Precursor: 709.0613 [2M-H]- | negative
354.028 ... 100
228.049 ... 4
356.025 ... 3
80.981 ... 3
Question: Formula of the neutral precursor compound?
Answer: C15H14FNO4S2
Question: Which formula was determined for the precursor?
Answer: C30H27F2N2O8S4-
Question: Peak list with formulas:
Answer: 354.028 C15H13FNO4S2-
Question: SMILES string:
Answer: S(=O)(=O)(c1cc(C(=O)O)cs1)N1CCCc2cc(C)cc(F)c21
Question: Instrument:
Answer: Bruker timsTOF Pro 2
Question: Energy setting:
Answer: 20 eV
Question: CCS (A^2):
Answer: 243.7
